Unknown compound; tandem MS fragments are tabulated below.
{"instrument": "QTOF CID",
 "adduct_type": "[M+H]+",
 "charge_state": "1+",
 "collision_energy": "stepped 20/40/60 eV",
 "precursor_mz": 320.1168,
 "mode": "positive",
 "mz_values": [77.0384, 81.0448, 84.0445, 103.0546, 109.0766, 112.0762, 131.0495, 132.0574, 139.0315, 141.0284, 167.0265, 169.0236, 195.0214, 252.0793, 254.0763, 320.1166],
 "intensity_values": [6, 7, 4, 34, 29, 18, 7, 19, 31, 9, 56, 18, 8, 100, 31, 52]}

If [M+H]+ is correct, the neutral compound is 320.1168 - 1.0073 = 319.1095 Da.
10 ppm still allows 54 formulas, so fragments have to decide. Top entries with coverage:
C16H18ClN3O2 +2.4 ppm, 83%
C15H18N3O3P +3.0 ppm, 83%
C14H14FN5O3 +4.6 ppm, 69%
The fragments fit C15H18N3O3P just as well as C16H18ClN3O2, but the true formula is C16H18ClN3O2 (+2.4 ppm, RDBE 9).
Reading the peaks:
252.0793 C13H15ClNO2+, loss of C3H4N2
195.0214 C10H8ClO2+, loss of C6H11N3
167.0265 C9H8ClO+, loss of C7H11N3O
139.0315 C8H8Cl+, loss of C8H11N3O2
131.0495 C9H7O+, loss of C7H12ClN3O
112.0762 C6H10NO+, loss of C10H9ClN2O
109.0766 C6H9N2+, loss of C10H10ClNO2
103.0546 C8H7+, loss of C8H12ClN3O2
81.0448 C4H5N2+, loss of C12H14ClNO2
For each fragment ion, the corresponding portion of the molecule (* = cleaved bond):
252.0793 *CCCNC(=O)C1COc2ccc(Cl)cc2C1
195.0214 *C(=O)C1COc2ccc(Cl)cc2C1
167.0265 *C1COc2ccc(Cl)cc2C1
131.0495 *c1ccc2c(c1)CC(*)CO2
Best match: 6-chloro-N-[3-(1H-pyrazol-1-yl)propyl]-3,4-dihydro-2H-1-benzopyran-3-carboxamide (C16H18ClN3O2), SMILES O=C(NCCCn1cccn1)C1COc2ccc(Cl)cc2C1
